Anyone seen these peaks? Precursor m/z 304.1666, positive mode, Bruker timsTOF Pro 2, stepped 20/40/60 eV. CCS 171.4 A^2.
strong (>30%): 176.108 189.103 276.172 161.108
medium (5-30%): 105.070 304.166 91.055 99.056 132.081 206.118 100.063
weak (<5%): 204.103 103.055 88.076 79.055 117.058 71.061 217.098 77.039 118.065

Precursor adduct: [M+H]+
Which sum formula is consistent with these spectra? C16H21N3O3
Structure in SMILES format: O=C1CN(C(C(=O)N2CCOCC2)c2ccccc2)CCN1
